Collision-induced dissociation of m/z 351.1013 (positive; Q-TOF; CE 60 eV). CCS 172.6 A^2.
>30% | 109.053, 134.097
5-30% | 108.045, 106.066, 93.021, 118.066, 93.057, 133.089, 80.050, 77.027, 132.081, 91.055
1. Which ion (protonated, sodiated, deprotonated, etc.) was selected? [M+H]+
2. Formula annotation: C16H18N2O5S
3. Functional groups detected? carboxylic acid, methoxy, aniline nitrogen, sulfonamide, benzene ring, pyridine
4. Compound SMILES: O(C)c1ccc(S(=O)(=O)Nc2ccc(C(C)(C)C(=O)O)cc2)cn1
